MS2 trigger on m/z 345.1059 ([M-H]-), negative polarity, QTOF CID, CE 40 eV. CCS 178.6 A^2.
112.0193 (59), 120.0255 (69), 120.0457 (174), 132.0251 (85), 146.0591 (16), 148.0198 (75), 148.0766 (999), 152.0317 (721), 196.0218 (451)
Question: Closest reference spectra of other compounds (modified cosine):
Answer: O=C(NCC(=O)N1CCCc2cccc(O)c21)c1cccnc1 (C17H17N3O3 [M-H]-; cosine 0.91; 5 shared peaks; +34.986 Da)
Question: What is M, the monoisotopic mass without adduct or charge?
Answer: 346.1129
Question: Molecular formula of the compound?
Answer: C18H16F2N2O3
Question: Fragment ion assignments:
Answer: 196.0218 C9H4F2NO2-; 152.0317 C8H4F2N-; 148.0766 C9H10NO-
Question: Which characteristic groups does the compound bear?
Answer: amide; phenol; benzene ring; aryl fluoride
Question: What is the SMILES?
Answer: c1c(F)ccc(C(=O)NCC(=O)N2CCCc3cccc(O)c32)c1F
